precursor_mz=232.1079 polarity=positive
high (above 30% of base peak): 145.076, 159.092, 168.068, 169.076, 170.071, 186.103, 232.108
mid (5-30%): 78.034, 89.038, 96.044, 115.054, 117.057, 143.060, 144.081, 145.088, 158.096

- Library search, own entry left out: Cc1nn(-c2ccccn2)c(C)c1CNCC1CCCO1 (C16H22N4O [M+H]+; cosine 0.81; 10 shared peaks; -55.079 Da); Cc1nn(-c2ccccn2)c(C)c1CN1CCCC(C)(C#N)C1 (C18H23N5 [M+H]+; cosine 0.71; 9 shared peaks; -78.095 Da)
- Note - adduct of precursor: [M+H]+
- Formulas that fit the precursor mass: C12H13N3O2 (-0.7 ppm), C9H17ClF3N (+2.0 ppm), C7H14ClN7 (+3.0 ppm), C7H13F4N3O (+5.0 ppm); 5 CHNOPSFCl formulas within 5 ppm
- Which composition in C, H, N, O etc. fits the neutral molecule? C12H13N3O2
- Composition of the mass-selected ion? C12H14N3O2+
- Proposed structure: Cc1nn(-c2ccccn2)c(C)c1CC(=O)O
- Instrument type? Orbitrap ID-X, MSn scans merged into one pseudo-MS2
- Which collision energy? NCE 20/40/45/60 merged
